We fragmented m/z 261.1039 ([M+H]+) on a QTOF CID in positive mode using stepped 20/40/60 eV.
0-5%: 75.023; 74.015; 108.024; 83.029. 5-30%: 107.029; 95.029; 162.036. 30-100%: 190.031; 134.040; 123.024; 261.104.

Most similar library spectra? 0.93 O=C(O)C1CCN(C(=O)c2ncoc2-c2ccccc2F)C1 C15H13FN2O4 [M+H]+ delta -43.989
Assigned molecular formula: C14H13FN2O2
Peak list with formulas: 190.031 C10H5FNO2+, 162.036 C9H5FNO+, 134.040 C8H5FN+, 95.029 C6H4F+, 75.023 C6H3+
Please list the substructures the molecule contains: amide, benzene ring, aryl fluoride
SMILES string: CC1CN(C(=O)c2ncoc2-c2ccccc2F)C1
